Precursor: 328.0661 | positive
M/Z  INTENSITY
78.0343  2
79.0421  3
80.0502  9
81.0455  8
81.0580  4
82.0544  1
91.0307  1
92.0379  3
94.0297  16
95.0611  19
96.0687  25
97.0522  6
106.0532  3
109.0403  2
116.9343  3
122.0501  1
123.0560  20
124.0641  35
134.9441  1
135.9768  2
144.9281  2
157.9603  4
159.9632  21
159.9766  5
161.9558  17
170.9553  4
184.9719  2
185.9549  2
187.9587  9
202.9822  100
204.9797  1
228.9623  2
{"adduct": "[M+H]+", "neutral_mass": "327.0582", "formula": "C13H18BrN3O2", "fragments": "202.9822 C6H8BrN2O+, 159.9632 C4H5BrN2+, 124.0641 C6H8N2O+, 123.0560 C6H7N2O+, 96.0687 C5H8N2+, 95.0611 C5H7N2+, 94.0297 C5H4NO+, 80.0502 C5H6N+", "rdbe": "6", "smiles": "O=c1cc(NC(=O)NC(C)C2CCC2)c(Br)cn1C", "instrument": "Bruker timsTOF Pro 2", "collision_energy": "60 eV", "ccs": "173.0"}
